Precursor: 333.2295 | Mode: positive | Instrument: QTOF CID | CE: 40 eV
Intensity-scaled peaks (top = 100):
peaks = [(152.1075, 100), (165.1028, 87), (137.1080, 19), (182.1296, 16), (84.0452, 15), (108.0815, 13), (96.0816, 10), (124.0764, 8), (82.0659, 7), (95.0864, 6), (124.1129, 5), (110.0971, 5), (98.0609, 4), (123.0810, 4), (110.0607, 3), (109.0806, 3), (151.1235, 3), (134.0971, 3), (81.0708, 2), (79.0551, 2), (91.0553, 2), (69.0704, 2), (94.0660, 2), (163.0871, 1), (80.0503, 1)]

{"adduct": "[M+H]+", "fragments": "182.1296 C9H16N3O+; 165.1028 C9H13N2O+; 152.1075 C9H14NO+; 137.1080 C8H13N2+; 84.0452 C4H6NO+", "formula": "C18H28N4O2", "smiles": "CCc1n[nH]c(=O)c(CNC(=O)C2CC2C2CCNCC2)c1CC", "name": "(1R,2S)-N-[(5,6-diethyl-3-oxo-2,3-dihydropyridazin-4-yl)methyl]-2-(piperidin-4-yl)cyclopropane-1-carboxamide"}
